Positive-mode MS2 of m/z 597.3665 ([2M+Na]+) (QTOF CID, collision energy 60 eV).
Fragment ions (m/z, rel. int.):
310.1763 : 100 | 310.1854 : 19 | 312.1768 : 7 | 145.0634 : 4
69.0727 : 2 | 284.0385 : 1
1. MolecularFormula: C18H25NO2
2. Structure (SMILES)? CC(C)c1ccc(C2CC2C(=O)NCC2CCOC2)cc1
3. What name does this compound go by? N-[(oxolan-3-yl)methyl]-2-[4-(propan-2-yl)phenyl]cyclopropane-1-carboxamide
